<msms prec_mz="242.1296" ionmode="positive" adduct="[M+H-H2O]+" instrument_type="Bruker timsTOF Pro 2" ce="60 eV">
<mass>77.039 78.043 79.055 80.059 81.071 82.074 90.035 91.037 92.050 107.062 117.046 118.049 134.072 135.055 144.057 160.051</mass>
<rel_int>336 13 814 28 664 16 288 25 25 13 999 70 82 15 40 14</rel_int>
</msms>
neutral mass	259.1321
precursor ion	C14H16N3O+
fragments	117.046 C7H5N2+; 81.071 C6H9+; 79.055 C6H7+
formula	C14H17N3O2
rdbe	8
groups	amide, lactam, pyridine
smiles	O=C1CCC(CC(=O)N2CCc3ncccc32)CN1
